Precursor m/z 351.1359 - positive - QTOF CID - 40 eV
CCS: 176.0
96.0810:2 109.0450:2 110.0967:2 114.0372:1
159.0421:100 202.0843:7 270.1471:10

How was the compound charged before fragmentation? [M+H]+. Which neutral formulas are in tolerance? C18H23FN2S2 (-0.1 ppm), C23H17F3 (+1.1 ppm), C14H24Cl2N4O2 (+2.8 ppm), C15H21F3N2O2S (+3.0 ppm), C12H20ClFN6O3 (+4.8 ppm); 85 CHNOPSFCl formulas within 10 ppm. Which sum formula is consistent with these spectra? C15H21F3N2O2S. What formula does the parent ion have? C15H22F3N2O2S+. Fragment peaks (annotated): 159.0421 C8H6F3+. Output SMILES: CC(N)C1CCCN(S(=O)(=O)Cc2cccc(C(F)(F)F)c2)C1.
